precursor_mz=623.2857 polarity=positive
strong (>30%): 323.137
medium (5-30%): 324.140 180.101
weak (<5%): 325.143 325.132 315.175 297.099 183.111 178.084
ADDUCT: [2M+Na]+
FORMULA: C17H20N2O3
FRAGMENTS: 323.137 C17H20N2NaO3+; 180.101 C8H15NNaO2+
SMILES: CCOC(=O)C1(NC(=O)c2cc3ccccc3[nH]2)CCCC1
INSTRUMENT: Bruker timsTOF Pro 2
COLLISION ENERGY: 60 eV
CCS: 251.0
